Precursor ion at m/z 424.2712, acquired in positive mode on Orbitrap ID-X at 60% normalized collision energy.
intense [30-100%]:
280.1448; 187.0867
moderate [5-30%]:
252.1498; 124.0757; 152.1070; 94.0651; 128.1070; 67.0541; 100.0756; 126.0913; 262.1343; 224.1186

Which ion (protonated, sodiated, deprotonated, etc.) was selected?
[M+H]+
Theoretical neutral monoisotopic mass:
423.2634
Elemental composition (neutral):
C24H33N5O2
Any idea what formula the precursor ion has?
C24H34N5O2+
Which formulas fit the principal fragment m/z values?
280.1448 C17H18N3O+; 252.1498 C16H18N3+; 152.1070 C9H14NO+; 124.0757 C7H10NO+; 94.0651 C6H8N+
Rings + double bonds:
11
Tentative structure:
Cc1ccc(-c2ccc(N3CCCC(C(=O)NCCCN4CCOCC4)C3)nn2)cc1
Annotated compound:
1-[6-(4-METHYLPHENYL)PYRIDAZIN-3-YL]-N-[3-(MORPHOLIN-4-YL)PROPYL]PIPERIDINE-3-CARBOXAMIDE
